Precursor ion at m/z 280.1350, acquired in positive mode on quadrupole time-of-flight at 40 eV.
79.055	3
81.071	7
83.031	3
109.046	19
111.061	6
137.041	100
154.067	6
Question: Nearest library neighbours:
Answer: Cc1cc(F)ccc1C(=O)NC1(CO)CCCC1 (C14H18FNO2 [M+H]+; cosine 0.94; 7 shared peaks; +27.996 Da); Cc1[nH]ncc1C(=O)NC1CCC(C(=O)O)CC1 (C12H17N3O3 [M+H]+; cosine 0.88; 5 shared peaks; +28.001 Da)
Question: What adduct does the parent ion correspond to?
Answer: [M+H]+
Question: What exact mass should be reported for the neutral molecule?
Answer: 279.1271
Question: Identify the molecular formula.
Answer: C15H18FNO3
Question: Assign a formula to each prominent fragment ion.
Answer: 154.067 C8H9FNO+; 137.041 C8H6FO+; 111.061 C7H8F+; 109.046 C7H6F+; 81.071 C6H9+
Question: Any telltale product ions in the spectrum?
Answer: 109.046 = fluorobenzyl
Question: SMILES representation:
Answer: C(=O)(NC1CCC(C(=O)O)CC1)c1cc(C)ccc1F
